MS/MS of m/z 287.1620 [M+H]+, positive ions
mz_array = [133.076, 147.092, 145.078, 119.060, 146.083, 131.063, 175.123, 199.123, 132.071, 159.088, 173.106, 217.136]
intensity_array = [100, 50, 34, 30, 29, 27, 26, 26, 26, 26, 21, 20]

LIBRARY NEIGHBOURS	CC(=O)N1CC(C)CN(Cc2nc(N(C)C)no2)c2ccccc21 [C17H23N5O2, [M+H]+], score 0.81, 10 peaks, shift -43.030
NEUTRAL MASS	286.1542
CANDIDATE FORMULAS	C14H18N6O (+1.8 ppm), C11H19FN6O2 (-2.2 ppm), C8H23ClN6O3 (+9.5 ppm); 20 CHNOPSFCl formulas within 10 ppm
FORMULA	C14H18N6O
FRAGMENTS	199.123 C13H15N2+, 175.123 C11H15N2+, 173.106 C11H13N2+, 147.092 C9H11N2+, 146.083 C9H10N2+, 145.078 C9H9N2+, 133.076 C8H9N2+, 119.060 C7H7N2+
SMILES	CN1CCC(C)N(C(=O)Cn2cnnn2)c2ccccc21
INSTRUMENT	Bruker timsTOF Pro 2
COLLISION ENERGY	stepped 20/40/60 eV
CCS	160.6
